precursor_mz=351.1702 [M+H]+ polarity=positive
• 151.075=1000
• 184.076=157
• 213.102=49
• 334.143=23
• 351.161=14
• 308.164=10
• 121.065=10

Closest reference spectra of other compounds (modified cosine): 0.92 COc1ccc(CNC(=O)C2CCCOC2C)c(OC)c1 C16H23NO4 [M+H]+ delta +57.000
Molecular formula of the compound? C21H22N2O3
Elemental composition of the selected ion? C21H23N2O3+
Key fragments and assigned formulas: 213.102 C13H13N2O+; 184.076 C12H10NO+; 151.075 C9H11O2+
What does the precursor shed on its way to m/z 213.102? C8H10O2
Compound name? N-[(2,5-DIMETHOXYPHENYL)METHYL]-1-METHYL-4-PHENYL-1H-PYRROLE-2-CARBOXAMIDE
Any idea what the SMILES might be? COc1ccc(OC)c(CNC(=O)c2cc(-c3ccccc3)cn2C)c1
Instrument: Orbitrap ID-X
CE: NCE 20%
